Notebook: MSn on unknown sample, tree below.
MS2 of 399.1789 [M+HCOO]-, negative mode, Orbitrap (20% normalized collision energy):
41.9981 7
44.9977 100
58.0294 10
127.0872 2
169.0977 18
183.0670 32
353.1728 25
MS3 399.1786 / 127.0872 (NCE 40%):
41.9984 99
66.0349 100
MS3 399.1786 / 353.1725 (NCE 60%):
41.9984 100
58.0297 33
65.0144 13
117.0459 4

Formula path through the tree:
C19H23N6O4-, minus CH2O2 gives C18H21N6O2-
Question: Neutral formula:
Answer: C18H22N6O2
Question: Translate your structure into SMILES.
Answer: C(C)(=O)NC(CC(C)C)c1nc(Cc2nncn2-c2ccccc2)no1
